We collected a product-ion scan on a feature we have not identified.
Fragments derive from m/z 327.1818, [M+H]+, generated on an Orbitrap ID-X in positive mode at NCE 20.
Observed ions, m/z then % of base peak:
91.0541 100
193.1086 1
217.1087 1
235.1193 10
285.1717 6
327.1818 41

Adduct [M+H]+ -> M = 327.1818 - 1.0073 = 326.1745 Da
Formula: C18H22N4O2, +0.8 ppm, RDBE 10 (one of 17 candidates at 5 ppm).
With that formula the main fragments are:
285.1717 C16H21N4O+, loss of ketene (C2H2O)
235.1193 C11H15N4O2+, loss of toluene (C7H8)
91.0541 C7H7+, loss of C11H16N4O2; benzyl/tropylium
Substructure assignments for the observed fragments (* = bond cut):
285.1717 *N1CCN(c2nc(C)cc(OCc3ccccc3)n2)CC1
235.1193 *Oc1cc(C)nc(N2CCN(C(C)=O)CC2)n1
91.0541 *Cc1ccccc1
Match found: C18H22N4O2 / c1(N2CCN(C(C)=O)CC2)nc(C)cc(OCc2ccccc2)n1
